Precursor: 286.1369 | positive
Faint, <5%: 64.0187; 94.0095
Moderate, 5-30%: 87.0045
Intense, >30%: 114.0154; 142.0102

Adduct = [M+H]+
Candidate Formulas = C13H17F2N3O2 (+2.6 ppm), C12H22ClF2NO2 (-3.8 ppm), C13H20FN3OS (-5.2 ppm), C15H24ClNS (-7.6 ppm); 19 CHNOPSFCl formulas within 10 ppm
Formula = C13H17F2N3O2
Precursor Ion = C13H18F2N3O2+
Fragments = 142.0102 C6H2F2NO+, 114.0154 C5H2F2N+, 64.0187 C4H2N+
Rdbe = 6
Groups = amide; tertiary amine; pyridine; morpholine; aryl fluoride
Smiles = CC(CNC(=O)c1c(F)cncc1F)N1CCOCC1
Instrument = Bruker timsTOF Pro 2
Collision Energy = 60 eV
